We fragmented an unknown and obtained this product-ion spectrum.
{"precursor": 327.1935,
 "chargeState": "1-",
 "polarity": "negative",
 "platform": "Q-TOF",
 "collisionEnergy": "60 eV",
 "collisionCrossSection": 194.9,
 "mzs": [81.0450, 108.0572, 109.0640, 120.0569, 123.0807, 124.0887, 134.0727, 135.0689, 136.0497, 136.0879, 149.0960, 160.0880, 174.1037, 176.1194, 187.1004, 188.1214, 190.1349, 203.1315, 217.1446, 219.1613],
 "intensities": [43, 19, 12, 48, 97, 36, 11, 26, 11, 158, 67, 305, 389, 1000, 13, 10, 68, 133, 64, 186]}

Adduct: [M-H]-
Formula: C17H24N6O
Smiles: Cc1cc(C(=O)N2CC(c3nc(C(C)C)n[nH]3)C(C3CC3)C2)[nH]n1
